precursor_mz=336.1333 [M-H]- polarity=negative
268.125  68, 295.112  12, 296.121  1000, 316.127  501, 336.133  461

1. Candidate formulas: C9H20ClF4N7 (+0.3 ppm), C17H18F3N3O (+1.1 ppm), C9H17F2N9O3 (-4.9 ppm), C12H21F2N5O2S (+6.4 ppm); 51 CHNOPSFCl formulas within 10 ppm
2. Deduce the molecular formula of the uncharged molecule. C17H18F3N3O
3. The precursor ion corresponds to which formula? C17H17F3N3O-
4. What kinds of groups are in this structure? amide; benzene ring; pyrazole; aryl fluoride
5. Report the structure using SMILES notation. Cc1cc(C)n(-c2ccc(NC(=O)C3(C)CC(F)(F)C3)cc2F)n1
6. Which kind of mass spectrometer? Bruker timsTOF Pro 2
7. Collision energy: 20 eV
8. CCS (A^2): 184.0
